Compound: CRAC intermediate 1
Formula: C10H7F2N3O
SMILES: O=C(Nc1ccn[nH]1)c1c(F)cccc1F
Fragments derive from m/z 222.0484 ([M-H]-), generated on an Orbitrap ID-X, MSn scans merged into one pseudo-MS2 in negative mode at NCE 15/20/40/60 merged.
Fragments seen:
41.998 27 CNO-
52.019 14 C3H2N-
73.008 4 C6H-
93.014 15 C6H2F-
108.020 100 C4H2N3O-
113.021 4 C6H3F2-
222.048 4 C10H6F2N3O-
